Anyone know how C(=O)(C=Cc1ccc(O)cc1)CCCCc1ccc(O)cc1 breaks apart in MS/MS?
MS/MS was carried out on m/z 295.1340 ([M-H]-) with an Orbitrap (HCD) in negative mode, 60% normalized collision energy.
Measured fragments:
93.034 (20.1) [C6H5O-] 117.035 (72.3) [C8H5O-] 118.042 (40.4) [C8H6O-] 119.050 (100.0) [C8H7O-] 121.029 (17.1) 132.058 (45.0) [C9H8O-] 145.029 (19.7) [C9H5O2-] 159.045 (91.3) [C10H7O2-]
